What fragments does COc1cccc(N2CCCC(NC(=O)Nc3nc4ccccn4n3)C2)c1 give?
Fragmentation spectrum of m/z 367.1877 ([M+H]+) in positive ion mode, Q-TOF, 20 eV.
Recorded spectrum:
LARGE | 367.1889 / 207.1497 / 161.0463 / 190.1233
SMALL | 135.0674 / 233.1296
